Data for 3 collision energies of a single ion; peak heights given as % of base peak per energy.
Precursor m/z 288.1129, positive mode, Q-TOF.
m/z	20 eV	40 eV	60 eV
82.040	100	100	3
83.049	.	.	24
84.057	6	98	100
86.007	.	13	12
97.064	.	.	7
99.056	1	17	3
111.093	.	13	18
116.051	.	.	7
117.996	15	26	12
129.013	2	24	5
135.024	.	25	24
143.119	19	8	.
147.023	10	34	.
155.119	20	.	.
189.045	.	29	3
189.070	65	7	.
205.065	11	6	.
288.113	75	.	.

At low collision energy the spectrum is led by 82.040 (C3H4N3+); at high energy, 84.057 (C3H6N3+) takes over.
Question: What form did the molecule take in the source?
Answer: [M+H]+
Question: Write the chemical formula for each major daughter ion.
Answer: 205.065 C7H13N2O3S+; 189.070 C7H13N2O2S+; 189.045 C5H9N4O2S+; 147.023 C4H7N2O2S+; 143.119 C7H15N2O+; 135.024 C3H7N2O2S+; 129.013 C4H5N2OS+; 117.996 C3H4NO2S+
Question: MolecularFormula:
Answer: C10H17N5O3S
Question: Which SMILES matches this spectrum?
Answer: CC(C)N1CCC(NS(=O)(=O)c2cnnn2C)C1=O
Question: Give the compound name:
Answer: 1-methyl-N-[2-oxo-1-(propan-2-yl)pyrrolidin-3-yl]-1H-1,2,3-triazole-5-sulfonamide
